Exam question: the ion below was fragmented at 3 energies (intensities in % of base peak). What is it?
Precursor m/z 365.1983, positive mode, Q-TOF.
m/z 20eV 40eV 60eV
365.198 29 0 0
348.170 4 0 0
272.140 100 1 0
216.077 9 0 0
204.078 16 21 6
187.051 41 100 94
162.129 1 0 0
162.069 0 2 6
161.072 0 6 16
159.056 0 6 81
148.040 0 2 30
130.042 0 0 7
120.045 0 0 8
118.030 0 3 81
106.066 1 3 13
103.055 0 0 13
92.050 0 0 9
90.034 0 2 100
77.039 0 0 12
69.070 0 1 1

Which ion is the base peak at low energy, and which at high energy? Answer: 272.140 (C15H18N3O2+) and 90.034 (C6H4N+), respectively.
Adduct	[M+H]+
Formula	C21H24N4O2
Smiles	CC(C)C(CNC(=O)c1cccc(-c2nnc(C)o2)c1)Nc1ccccc1
Name	3-(5-methyl-1,3,4-oxadiazol-2-yl)-N-[3-methyl-2-(phenylamino)butyl]benzamide
